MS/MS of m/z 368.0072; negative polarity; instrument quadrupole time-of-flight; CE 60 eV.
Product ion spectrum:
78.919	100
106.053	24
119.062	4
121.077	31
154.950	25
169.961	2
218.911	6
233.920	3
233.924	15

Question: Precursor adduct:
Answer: [M-H]-
Question: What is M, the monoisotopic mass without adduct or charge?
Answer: 369.0147
Question: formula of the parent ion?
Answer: C14H15BrN3O2S-
Question: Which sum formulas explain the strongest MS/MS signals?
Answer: 233.924 C6H5BrNO2S-; 218.911 C6H4BrO2S-; 154.950 C6H4Br-; 121.077 C7H9N2-; 119.062 C7H7N2-; 106.053 C6H6N2-; 78.919 Br-
Question: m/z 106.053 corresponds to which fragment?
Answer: C6H6N2-
Question: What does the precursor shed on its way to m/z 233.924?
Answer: C8H10N2
Question: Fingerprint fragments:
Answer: 78.919 = bromide
Question: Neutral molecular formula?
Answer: C14H16BrN3O2S
Question: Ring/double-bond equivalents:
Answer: 8
Question: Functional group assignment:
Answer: sulfonamide; benzene ring; piperidine; imidazole; aryl bromide
Question: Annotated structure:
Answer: N1(S(=O)(=O)c2ccc(Br)cc2)CCC(c2ncc[nH]2)CC1
Question: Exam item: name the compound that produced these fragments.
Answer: 1-(4-bromobenzenesulfonyl)-4-(1H-imidazol-2-yl)piperidine
